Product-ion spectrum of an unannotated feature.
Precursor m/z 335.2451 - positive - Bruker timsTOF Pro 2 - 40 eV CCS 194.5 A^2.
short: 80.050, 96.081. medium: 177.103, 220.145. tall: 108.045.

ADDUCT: [M+H]+
NEUTRAL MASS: 334.2369
PRECURSOR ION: C18H31N4O2+
FRAGMENTS: 220.145 C12H18N3O+, 177.103 C10H13N2O+, 108.045 C6H6NO+
FORMULA: C18H30N4O2
RDBE: 6
GROUPS: amide; tertiary amine; piperidine
SMILES: Cn1cccc1C(=O)NC1CCN(CCC(=O)NC(C)(C)C)CC1
